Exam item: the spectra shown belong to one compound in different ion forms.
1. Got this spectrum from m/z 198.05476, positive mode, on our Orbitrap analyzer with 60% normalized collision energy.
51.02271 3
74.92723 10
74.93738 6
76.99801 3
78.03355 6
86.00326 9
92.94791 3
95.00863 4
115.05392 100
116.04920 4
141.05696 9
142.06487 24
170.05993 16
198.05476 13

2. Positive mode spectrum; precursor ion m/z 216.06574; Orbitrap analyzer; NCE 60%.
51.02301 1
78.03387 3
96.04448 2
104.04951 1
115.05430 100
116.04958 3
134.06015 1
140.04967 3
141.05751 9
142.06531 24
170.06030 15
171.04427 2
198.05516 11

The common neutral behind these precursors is 215.0580 from 198.05476 as [M+H-H2O]+; 215.0585 from 216.06574 as [M+H]+.
{"formula": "C12H9NO3", "fragments": "from the [M+H-H2O]+ precursor, 170.05993 C11H8NO+; 142.06487 C10H8N+; 141.05696 C10H7N+; 78.03355 C5H4N+", "smiles": "O=C(O)c1ncccc1Oc1ccccc1"}
